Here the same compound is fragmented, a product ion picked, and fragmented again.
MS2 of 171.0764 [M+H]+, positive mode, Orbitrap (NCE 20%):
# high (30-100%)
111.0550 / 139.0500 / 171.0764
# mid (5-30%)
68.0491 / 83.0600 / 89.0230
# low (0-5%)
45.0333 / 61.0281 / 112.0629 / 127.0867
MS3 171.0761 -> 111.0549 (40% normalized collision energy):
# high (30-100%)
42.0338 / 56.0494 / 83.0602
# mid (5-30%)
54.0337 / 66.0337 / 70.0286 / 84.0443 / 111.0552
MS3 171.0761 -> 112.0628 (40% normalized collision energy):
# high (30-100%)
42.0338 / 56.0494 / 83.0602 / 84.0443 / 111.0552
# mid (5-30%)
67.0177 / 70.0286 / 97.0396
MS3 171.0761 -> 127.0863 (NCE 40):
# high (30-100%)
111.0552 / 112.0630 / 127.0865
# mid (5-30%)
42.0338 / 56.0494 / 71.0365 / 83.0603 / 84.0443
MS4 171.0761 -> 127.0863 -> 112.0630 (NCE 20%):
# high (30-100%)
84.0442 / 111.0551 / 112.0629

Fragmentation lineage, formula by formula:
C7H11N2O3+ -(C2H4O2)-> C5H7N2O+
C7H11N2O3+ -(C2H3O2)-> C5H8N2O+
C7H11N2O3+ -(CO2)-> C6H11N2O+ -(CH3)-> C5H8N2O+
{"formula": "C7H10N2O3", "name": "2-methoxy-2-(1-methyl-1H-pyrazol-4-yl)acetic acid", "smiles": "COC(C(=O)O)c1cnn(C)c1"}
